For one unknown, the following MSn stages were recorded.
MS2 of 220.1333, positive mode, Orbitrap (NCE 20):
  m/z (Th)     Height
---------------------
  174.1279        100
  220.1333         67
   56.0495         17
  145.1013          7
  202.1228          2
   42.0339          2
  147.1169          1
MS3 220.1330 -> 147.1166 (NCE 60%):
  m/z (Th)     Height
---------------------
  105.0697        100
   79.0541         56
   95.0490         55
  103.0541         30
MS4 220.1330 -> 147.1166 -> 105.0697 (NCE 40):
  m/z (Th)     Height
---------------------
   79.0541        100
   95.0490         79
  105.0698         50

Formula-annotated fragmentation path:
C13H18NO2+ -(C2H3NO2)-> C11H15+ -(C3H6)-> C8H9+
1. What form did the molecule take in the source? [M+H]+
2. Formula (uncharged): C13H17NO2
3. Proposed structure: Cc1ccc(C2(C(=O)O)CCNCC2)cc1
